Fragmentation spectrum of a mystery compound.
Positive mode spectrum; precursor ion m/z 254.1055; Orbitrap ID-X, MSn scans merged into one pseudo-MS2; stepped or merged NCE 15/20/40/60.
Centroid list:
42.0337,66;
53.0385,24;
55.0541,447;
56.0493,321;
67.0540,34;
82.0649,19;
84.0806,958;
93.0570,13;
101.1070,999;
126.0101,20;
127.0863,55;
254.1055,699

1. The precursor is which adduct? [M+H]+
2. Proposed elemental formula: C12H16ClN3O
3. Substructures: secondary amine; urea; benzene ring; piperidine; aryl chloride
4. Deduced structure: O=C(Nc1cccc(Cl)c1)NC1CCNCC1
